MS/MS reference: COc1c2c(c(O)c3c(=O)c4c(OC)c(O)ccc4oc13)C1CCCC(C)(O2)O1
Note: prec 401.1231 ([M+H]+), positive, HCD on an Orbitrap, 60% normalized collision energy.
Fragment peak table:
strong (>30%): 313.0346
medium (5-30%): 259.0236 285.0396 287.0189 302.0425 310.0476 328.0580
weak (<5%): 273.0393 281.0441 282.0523 301.0347 317.0661 327.0500
